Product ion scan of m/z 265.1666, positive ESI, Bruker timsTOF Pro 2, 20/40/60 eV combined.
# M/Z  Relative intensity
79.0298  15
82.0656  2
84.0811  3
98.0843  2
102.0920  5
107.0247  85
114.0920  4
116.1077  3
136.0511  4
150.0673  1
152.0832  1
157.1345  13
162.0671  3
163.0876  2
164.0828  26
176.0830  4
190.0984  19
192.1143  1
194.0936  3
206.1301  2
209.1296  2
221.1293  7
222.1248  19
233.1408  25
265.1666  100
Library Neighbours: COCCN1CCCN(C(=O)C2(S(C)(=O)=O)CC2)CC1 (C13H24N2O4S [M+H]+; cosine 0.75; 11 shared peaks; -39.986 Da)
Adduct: [M+H]+
Candidate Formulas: C13H20N4O2 (+2.6 ppm), C11H25N2O3P (-3.6 ppm), C12H25ClN2O2 (-4.3 ppm); 7 CHNOPSFCl formulas within 10 ppm
Formula: C13H20N4O2
Fragments: 233.1408 C12H17N4O+, 222.1248 C11H16N3O2+, 190.0984 C10H12N3O+, 164.0828 C8H10N3O+, 107.0247 C5H3N2O+
Neutral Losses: CH4O (methanol) to 233.1408
Smiles: COCCN1CCCN(C(=O)c2cncnc2)CC1
